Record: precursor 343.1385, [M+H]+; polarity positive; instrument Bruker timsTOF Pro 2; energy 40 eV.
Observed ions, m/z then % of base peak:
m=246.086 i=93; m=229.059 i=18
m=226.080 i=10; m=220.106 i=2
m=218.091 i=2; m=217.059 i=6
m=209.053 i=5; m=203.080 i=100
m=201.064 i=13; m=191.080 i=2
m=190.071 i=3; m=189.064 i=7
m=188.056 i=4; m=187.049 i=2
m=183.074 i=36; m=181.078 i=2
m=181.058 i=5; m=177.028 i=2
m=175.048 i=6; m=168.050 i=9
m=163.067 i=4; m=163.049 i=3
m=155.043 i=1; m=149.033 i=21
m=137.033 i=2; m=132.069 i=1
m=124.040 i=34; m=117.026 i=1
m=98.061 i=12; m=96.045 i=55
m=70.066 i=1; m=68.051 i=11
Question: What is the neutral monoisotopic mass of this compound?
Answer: 342.1304
Question: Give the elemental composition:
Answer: C15H17F3N4O2
Question: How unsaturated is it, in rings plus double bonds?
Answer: 8
Question: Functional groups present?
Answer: amide, piperidine, imidazole, trifluoromethyl
Question: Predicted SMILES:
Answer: Cc1nc(C)c(C(=O)N2CCCC(c3ncc(C(F)(F)F)[nH]3)C2)o1
Question: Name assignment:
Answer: 1-(2,4-dimethyl-1,3-oxazole-5-carbonyl)-3-[5-(trifluoromethyl)-1H-imidazol-2-yl]piperidine
